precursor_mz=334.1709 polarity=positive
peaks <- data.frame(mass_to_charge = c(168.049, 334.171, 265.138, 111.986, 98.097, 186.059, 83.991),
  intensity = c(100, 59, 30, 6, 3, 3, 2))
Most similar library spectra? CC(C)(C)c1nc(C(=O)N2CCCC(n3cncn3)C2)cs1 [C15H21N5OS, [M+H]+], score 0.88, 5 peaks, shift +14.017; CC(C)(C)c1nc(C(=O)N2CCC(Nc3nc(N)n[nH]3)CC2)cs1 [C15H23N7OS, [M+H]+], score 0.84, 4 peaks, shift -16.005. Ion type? [M+H]+. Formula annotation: C16H23N5OS. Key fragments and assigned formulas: 265.138 C14H21N2OS+, 168.049 C8H10NOS+, 111.986 C4H2NOS+. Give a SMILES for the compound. CC(C)(C)c1nc(C(=O)N2CCC(Cn3cncn3)CC2)cs1. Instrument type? Bruker timsTOF Pro 2. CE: 20/40/60 eV combined.
